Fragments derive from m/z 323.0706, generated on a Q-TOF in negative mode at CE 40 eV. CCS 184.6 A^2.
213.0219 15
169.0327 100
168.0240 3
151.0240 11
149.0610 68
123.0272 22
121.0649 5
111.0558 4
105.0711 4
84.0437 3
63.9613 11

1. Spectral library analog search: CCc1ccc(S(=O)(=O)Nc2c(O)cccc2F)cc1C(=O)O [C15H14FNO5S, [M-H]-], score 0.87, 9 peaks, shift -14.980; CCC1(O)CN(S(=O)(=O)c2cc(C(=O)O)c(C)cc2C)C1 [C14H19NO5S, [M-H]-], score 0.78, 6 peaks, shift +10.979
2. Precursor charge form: [M-H]-
3. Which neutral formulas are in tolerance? C14H16N2O5S (-0.4 ppm), C12H13ClF4N4 (+4.3 ppm), C12H15F3N2O3S (+7.2 ppm), C10H12N8O3S (+7.9 ppm), C13H8F4N6 (+9.9 ppm); 87 CHNOPSFCl formulas within 10 ppm
4. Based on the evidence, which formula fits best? C14H16N2O5S
5. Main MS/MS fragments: 213.0219 C9H9O4S-; 169.0327 C8H9O2S-; 151.0240 C8H7OS-; 149.0610 C9H9O2-; 123.0272 C7H7S-; 121.0649 C8H9O-; 111.0558 C5H7N2O-; 63.9613 O2S-
6. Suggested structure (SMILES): CCc1oncc1NS(=O)(=O)c1cc(C)c(C)c(C(=O)O)c1
